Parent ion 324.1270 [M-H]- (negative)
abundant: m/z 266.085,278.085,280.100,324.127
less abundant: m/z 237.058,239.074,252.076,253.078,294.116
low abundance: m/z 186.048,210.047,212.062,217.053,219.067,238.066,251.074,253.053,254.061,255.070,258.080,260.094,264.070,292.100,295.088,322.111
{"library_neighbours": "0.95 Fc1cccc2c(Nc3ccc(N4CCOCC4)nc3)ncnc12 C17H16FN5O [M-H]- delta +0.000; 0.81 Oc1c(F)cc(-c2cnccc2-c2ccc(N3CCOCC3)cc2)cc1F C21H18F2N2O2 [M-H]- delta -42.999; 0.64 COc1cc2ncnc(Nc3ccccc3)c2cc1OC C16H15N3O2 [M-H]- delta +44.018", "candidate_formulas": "C17H16FN5O (+1.2 ppm), C17H24FNS2 (+2.6 ppm), C13H24FNO5S (-5.1 ppm), C9H20F5N5S (-5.2 ppm), C17H21F2NOS (+9.5 ppm); 39 CHNOPSFCl formulas within 10 ppm", "formula": "C17H16FN5O", "fragments": "294.116 C16H13FN5-; 280.100 C15H11FN5-; 278.085 C15H9FN5-; 266.085 C14H9FN5-; 237.058 C13H6FN4-", "smiles": "Fc1ccc2ncnc(Nc3ccc(N4CCOCC4)nc3)c2c1", "name": "6-fluoro-N-[6-(morpholin-4-yl)pyridin-3-yl]quinazolin-4-amine", "instrument": "Bruker timsTOF Pro 2", "collision_energy": "40 eV", "ccs": "180.6"}
